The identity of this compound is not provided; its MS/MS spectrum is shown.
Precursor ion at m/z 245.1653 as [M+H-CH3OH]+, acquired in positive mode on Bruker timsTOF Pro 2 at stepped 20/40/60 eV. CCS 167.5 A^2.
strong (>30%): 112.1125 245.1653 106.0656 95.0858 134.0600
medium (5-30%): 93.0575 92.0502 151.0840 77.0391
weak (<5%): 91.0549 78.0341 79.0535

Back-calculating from [M+H-CH3OH]+, 245.1653 + 31.0189 yields a neutral mass of 276.1842 Da.
7 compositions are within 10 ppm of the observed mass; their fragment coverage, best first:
C16H24N2O2 +1.7 ppm, 98%
C9H21FN8O +7.3 ppm, 87%
C13H25FN2O3 -2.5 ppm, 60%
Going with C16H24N2O2 here - most fragments fit it, +1.7 ppm off, RDBE 6.
Identify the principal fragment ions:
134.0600 C8H8NO+, loss of C7H13N
112.1125 C7H14N+, loss of C8H7NO
106.0656 C7H8N+, loss of C8H13NO
95.0858 C7H11+, loss of C8H10N2O
93.0575 C6H7N+, loss of C9H14NO
Portions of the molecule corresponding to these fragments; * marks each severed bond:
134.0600 *C(=O)CCc1cccnc1
112.1125 *NC1CC(*)(C)C1(C)C
106.0656 *CCc1cccnc1
95.0858 *C1CC(*)(C)C1(C)C
Solution: N-(3-methoxy-2,2,3-trimethylcyclobutyl)-3-(pyridin-3-yl)propanamide (C16H24N2O2), SMILES COC1(C)CC(NC(=O)CCc2cccnc2)C1(C)C.
